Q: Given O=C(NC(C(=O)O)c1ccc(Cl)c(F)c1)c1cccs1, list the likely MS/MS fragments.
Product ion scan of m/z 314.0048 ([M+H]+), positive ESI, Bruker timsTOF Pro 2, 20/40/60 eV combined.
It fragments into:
+++ (> 30 %)	110.9905 [C5H3OS+]
++ (5–30 %)	158.0181 [C7H6ClFN+]
+ (≤ 5 %)	82.9964
Ion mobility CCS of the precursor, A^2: 232.7
